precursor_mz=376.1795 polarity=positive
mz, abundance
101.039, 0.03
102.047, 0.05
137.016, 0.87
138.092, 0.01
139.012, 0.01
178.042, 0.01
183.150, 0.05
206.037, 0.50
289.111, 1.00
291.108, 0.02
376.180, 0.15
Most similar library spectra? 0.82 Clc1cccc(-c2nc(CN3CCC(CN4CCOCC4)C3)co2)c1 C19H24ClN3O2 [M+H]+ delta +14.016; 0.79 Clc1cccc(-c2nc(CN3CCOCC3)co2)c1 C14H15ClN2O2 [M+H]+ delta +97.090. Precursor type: [M+H]+. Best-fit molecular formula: C20H26ClN3O2. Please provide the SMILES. CCNC(=O)CC1CCCCN1Cc1nc(C)c(-c2ccc(Cl)cc2)o1. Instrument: Bruker timsTOF Pro 2. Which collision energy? stepped 20/40/60 eV. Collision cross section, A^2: 196.7.
